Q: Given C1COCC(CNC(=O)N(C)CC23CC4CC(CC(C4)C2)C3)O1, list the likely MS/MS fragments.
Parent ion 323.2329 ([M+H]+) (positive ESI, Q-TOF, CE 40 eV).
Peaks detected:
DOMINANT [over 30%]: 149.133 [C11H17+] | INTERMEDIATE [5 to 30%]: 93.071 [C7H9+] 107.086 [C8H11+] | MINOR [up to 5%]: 81.070 [C6H9+] 121.102 [C9H13+] 323.233 [C18H31N2O3+]
CCS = 181.1
